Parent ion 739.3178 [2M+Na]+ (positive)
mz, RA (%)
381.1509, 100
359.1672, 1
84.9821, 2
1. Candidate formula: C18H22N4O4
2. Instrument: Bruker timsTOF Pro 2
3. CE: 40 eV
4. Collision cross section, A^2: 269.8
